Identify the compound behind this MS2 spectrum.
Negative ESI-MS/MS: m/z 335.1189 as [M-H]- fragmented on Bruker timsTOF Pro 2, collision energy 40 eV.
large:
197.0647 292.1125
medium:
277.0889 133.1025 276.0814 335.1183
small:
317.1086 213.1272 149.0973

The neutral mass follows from [M-H]- as 335.1189 + 1.0073 = 336.1262 Da.
Entry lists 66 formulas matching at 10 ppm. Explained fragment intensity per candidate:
C15H20N4O3S +1.7 ppm, 100%
C12H21FN4O4S -1.7 ppm, 100%
C10H15F3N8O2 -2.5 ppm, 100%
C12H18F2N4O5 +4.9 ppm, 100%
Explained-intensity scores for C15H20N4O3S and C10H15F3N8O2 are indistinguishable; the molecular formula is C15H20N4O3S (+1.7 ppm, RDBE 8).
Subformula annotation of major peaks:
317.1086 C15H17N4O2S-, loss of water (H2O)
292.1125 C14H18N3O2S-, loss of isocyanic acid (CHNO)
276.0814 C13H14N3O2S-, loss of C2H5NO
197.0647 C10H13O2S-, loss of C5H6N4O
133.1025 C10H13-, loss of C5H6N4O3S
Pieces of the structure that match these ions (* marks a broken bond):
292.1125 *c1c(NS(=O)(=O)c2ccc(C(C)(C)C)cc2)cnn1C
197.0647 *S(=O)(=O)c1ccc(C(C)(C)C)cc1
133.1025 *c1ccc(C(C)(C)C)cc1
This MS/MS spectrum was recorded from Cn1ncc(NS(=O)(=O)c2ccc(C(C)(C)C)cc2)c1C(N)=O, which has the formula C15H20N4O3S.
